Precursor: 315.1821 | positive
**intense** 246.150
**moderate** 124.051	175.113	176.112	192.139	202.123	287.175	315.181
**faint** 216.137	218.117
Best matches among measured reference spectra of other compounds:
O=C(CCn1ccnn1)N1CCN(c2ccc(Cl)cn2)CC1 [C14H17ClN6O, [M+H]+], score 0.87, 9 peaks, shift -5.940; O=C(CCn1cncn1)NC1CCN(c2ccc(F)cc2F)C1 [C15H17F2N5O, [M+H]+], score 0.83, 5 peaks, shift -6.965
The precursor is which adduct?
[M+H]+
Neutral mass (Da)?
314.1743
Which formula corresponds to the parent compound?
C17H22N4O2
Putative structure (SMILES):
COc1ccc2c(c1)CC(C)N(C(=O)CCn1ccnn1)C2C
Instrument:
Bruker timsTOF Pro 2
Collision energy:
20 eV
Collision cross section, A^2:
177.2
